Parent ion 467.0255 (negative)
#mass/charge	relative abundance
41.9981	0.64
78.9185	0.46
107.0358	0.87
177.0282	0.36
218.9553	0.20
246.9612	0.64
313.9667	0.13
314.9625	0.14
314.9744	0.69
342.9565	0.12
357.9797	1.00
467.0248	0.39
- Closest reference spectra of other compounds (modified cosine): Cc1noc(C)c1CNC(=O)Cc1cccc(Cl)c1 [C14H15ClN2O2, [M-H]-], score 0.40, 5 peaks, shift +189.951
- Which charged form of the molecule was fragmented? [M-H]-
- Which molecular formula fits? C20H14BrFN6O2
- Peak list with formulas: 357.9797 C13H7BrN6O2-; 314.9625 C11H4BrN6O-; 78.9185 Br-; 41.9981 CNO-
- Anything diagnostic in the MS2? 78.9185 = bromide, 41.9981 = cyanate
- Which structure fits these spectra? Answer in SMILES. Cn1c(=O)[nH]c(=O)c2c1n1c(-c3ccc(Br)cc3)nnc1n2Cc1ccc(F)cc1
- Instrument: Orbitrap ID-X, MSn scans merged into one pseudo-MS2
- Energy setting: stepped or merged NCE 20/30/40/60
